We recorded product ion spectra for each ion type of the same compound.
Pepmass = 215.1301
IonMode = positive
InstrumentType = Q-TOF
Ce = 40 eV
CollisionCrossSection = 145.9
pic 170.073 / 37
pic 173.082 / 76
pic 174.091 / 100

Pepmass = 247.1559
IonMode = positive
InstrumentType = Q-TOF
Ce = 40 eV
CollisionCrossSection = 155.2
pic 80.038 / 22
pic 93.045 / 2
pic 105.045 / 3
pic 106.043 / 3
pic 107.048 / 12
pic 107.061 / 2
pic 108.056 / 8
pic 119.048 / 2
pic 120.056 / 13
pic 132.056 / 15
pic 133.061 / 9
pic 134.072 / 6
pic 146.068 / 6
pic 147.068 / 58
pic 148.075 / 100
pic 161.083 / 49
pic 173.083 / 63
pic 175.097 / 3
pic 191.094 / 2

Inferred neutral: 246.1490 from 215.1301 as [M+H-CH3OH]+, 246.1486 from 247.1559 as [M+H]+
Formula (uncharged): C13H18N4O
Which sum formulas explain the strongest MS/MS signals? from the [M+H-CH3OH]+ precursor, 174.091 C9H10N4+; 173.082 C9H9N4+; 170.073 C10H8N3+
Annotated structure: C=CCN(CCOC)c1nccn2nc(C)cc12
